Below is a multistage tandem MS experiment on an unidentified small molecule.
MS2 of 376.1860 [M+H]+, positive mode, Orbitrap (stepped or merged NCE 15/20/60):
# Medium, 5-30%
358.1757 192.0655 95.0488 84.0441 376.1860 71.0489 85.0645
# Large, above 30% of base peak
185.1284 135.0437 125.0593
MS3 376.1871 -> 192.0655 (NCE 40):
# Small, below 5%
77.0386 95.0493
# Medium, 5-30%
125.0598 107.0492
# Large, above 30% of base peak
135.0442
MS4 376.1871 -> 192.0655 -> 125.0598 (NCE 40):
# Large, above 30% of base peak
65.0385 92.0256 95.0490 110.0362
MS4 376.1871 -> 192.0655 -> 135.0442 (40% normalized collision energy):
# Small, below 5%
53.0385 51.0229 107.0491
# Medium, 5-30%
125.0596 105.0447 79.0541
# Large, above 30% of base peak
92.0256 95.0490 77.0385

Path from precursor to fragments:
C19H26N3O5+ -(C9H16N2O2)-> C10H10NO3+ -(C3HNO)-> C7H9O2+
C19H26N3O5+ -(C9H16N2O2)-> C10H10NO3+ -(C2H3NO)-> C8H7O2+
formula	C19H25N3O5
smiles	c1(OC)cccc(C(=O)NCC(=O)NC2CCC(=O)NC2C2CCCO2)c1
name	2-[(3-methoxyphenyl)formamido]-N-[6-oxo-2-(oxolan-2-yl)piperidin-3-yl]acetamide
